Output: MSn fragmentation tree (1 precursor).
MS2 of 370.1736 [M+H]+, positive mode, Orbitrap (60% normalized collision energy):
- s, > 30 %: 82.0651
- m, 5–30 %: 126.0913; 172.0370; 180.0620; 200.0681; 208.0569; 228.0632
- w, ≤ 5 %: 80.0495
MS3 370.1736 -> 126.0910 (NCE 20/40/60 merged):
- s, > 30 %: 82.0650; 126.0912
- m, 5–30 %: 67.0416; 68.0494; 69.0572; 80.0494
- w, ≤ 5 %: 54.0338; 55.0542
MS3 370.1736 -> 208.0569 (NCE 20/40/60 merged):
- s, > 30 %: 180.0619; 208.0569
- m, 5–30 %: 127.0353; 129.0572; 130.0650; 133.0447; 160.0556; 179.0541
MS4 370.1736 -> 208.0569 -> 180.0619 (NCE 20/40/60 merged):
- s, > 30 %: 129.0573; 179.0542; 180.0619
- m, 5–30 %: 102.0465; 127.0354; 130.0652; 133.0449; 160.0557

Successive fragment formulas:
C18H23F3N3O2+ -(C11H11F3N2O)-> C7H12NO+
C18H23F3N3O2+ -(C7H15FN2O)-> C11H8F2NO+ -(CO)-> C10H8F2N+
Molecular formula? C18H22F3N3O2. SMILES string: O=C(CCC1CCNC1)NC1CC(=O)N(c2cccc(C(F)(F)F)c2)C1.
